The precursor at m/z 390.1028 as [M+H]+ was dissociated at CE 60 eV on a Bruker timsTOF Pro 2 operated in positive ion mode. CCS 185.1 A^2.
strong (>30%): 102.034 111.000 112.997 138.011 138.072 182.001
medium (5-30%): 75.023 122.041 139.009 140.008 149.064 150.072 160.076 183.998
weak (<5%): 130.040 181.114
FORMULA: C19H17ClFN3O3
SMILES: O=C(Cn1c(=O)oc2cc(Cl)ccc21)N1CCN(c2ccccc2F)CC1
